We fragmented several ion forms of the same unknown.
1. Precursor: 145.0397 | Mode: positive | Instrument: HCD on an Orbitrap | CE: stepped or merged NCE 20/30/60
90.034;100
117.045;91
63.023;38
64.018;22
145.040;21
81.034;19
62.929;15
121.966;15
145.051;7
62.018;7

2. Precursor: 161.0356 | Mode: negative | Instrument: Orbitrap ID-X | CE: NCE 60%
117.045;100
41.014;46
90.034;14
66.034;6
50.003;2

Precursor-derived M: 162.0430 from 145.0397 as [M+H-H2O]+; 162.0429 from 161.0356 as [M-H]-.
formula	C8H6N2O2
fragments	from the [M-H]- precursor, 117.045 C7H5N2-
smiles	c12[nH]ncc1cccc2C(=O)O
name	1H-Indazole-7-carboxylic acid
